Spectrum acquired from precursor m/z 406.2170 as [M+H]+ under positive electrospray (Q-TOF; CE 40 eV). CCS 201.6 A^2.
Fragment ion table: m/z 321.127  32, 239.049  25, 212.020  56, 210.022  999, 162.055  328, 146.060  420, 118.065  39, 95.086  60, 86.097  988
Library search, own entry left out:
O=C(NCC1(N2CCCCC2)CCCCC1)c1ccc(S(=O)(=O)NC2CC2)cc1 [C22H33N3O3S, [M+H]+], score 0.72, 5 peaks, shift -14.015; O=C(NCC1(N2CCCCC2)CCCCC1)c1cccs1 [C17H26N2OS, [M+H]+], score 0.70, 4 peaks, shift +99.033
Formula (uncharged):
C21H31N3O3S
Compound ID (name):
2-oxo-N-{[1-(piperidin-1-yl)cyclohexyl]methyl}-1,2,3,4-tetrahydroquinoline-6-sulfonamide
Suggested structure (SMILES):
O=S(=O)(NCC1(N2CCCCC2)CCCCC1)c1ccc2c(c1)CCC(=O)N2
